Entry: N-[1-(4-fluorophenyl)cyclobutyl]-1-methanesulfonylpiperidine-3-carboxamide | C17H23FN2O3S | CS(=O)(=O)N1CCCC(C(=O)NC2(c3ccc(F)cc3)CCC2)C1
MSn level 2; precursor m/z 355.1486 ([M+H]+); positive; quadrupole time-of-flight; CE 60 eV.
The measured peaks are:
121.045	999	C8H6F+
109.045	864	C7H6F+
84.082	301	C5H10N+
101.039	255
162.059	239	C6H12NO2S+
149.077	230	C10H10F+
134.053	124	C9H7F+
129.070	73	C10H9+
108.012	70	C2H6NO2S+
147.061	59	C10H8F+
83.030	37
128.063	36
75.025	35
133.045	33	C9H6F+
127.055	26
129.046	26
82.066	22	C5H8N+
95.030	22	C6H4F+
CCS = 175.1
